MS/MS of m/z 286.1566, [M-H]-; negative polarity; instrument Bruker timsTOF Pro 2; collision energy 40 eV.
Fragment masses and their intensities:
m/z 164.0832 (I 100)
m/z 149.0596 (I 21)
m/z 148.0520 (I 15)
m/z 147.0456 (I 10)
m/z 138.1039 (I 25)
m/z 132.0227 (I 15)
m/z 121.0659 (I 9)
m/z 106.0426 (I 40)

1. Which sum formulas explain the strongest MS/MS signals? 164.0832 C8H10N3O-; 149.0596 C9H9O2-; 148.0520 C7H6N3O-; 147.0456 C9H7O2-; 138.1039 C7H12N3-; 121.0659 C8H9O-; 106.0426 C5H4N3-
2. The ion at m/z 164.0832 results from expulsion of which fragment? C8H10O
3. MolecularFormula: C16H21N3O2
4. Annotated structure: COc1cccc(CC(=O)Nc2cc(C(C)(C)C)n[nH]2)c1
